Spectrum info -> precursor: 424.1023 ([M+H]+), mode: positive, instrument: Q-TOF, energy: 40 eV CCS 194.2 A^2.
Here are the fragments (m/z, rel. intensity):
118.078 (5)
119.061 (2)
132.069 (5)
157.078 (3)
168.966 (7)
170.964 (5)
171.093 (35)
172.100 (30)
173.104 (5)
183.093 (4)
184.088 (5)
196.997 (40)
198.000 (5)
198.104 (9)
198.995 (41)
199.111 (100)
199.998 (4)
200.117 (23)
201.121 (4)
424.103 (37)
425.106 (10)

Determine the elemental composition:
C22H22BrN3O
Annotation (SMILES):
CC(C)(C(=O)N1CC=C(c2ccnc3[nH]ccc23)CC1)c1cccc(Br)c1
